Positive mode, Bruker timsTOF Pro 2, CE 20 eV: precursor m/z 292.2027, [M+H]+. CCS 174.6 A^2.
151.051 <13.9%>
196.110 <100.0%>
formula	C16H25N3O2
rdbe	6
smiles	CC1CCC(Oc2cc(CNC(=O)N(C)C)ccn2)CC1
